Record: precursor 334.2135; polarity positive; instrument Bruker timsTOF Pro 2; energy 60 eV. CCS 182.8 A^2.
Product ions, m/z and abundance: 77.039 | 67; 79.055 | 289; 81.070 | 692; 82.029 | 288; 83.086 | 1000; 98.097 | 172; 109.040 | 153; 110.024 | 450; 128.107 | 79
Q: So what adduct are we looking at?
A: [M+H]+
Q: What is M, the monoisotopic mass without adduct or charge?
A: 333.2052
Q: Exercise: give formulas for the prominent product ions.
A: 128.107 C7H14NO+, 110.024 C5H4NO2+, 109.040 C5H5N2O+, 98.097 C6H12N+, 83.086 C6H11+, 82.029 C4H4NO+, 81.070 C6H9+, 79.055 C6H7+
Q: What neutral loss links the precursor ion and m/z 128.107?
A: C11H14N2O2
Q: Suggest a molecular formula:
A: C18H27N3O3
Q: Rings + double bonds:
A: 7
Q: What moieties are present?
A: amide
Q: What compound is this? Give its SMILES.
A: CC1CCCC1C(=O)NCC1CCC(NC(=O)Cc2ccon2)C1
